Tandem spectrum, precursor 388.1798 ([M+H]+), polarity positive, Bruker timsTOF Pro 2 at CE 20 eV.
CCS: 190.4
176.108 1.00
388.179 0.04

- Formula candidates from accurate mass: C19H31ClNO3P (-1.3 ppm), C19H22F5N3 (-2.2 ppm), C21H26ClN3O2 (+3.0 ppm), C15H31ClFN3O3S (-8.6 ppm); 81 CHNOPSFCl formulas within 10 ppm
- Molecular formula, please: C21H26ClN3O2
- Formula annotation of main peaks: 176.108 C11H14NO+
- Calculate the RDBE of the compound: 10
- Best-matching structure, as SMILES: CN(CCC(=O)Nc1cccc(Cl)c1)Cc1ccccc1N1CCOCC1
